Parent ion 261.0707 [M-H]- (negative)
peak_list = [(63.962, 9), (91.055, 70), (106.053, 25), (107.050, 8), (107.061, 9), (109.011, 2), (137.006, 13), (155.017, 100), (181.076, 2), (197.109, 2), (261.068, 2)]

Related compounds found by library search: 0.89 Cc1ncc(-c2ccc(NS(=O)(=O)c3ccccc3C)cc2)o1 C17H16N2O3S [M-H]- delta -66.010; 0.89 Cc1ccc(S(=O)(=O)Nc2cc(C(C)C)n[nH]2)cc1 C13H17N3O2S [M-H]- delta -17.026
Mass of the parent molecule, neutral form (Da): 262.0776
Candidate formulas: C13H11F5 (-0.4 ppm), C13H14N2O2S (+1.4 ppm), C8H9F3N6O (-3.9 ppm), C12H19ClO2S (-5.5 ppm), C5H13ClF2N6O2 (+8.8 ppm); 32 CHNOPSFCl formulas within 10 ppm
Suggest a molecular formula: C13H14N2O2S
Which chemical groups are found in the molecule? sulfonamide, benzene ring, pyridine
Q: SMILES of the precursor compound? Cc1ccncc1NS(=O)(=O)c1ccccc1C
Identify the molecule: 2-methyl-N-(4-methylpyridin-3-yl)benzene-1-sulfonamide
Instrument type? Bruker timsTOF Pro 2
Collision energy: 40 eV
CCS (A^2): 155.9
